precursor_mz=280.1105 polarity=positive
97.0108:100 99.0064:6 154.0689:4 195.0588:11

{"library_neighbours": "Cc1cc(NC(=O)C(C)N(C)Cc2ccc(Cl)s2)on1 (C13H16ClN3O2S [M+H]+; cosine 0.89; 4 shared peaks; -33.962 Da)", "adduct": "[M+H]+", "formula": "C13H17N3O2S", "smiles": "Cc1cc(NC(=O)C(C)N(C)Cc2cccs2)on1", "instrument": "Bruker timsTOF Pro 2", "collision_energy": "20 eV", "ccs": "163.0"}
